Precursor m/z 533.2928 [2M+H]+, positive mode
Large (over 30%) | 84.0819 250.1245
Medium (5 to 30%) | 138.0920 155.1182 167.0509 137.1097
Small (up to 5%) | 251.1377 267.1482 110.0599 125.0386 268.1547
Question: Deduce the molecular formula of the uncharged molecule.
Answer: C14H19FN2O2
Question: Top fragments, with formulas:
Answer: 155.1182 C8H15N2O+, 110.0599 C6H8NO+, 84.0819 C5H10N+
Question: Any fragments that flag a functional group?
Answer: 84.0819 = tetrahydropyridinium (piperidine type)
Question: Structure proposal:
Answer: NC1CCCN(C(=O)CCOc2ccccc2F)C1
Question: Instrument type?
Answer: Bruker timsTOF Pro 2
Question: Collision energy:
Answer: 60 eV
Question: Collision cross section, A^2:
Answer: 213.3
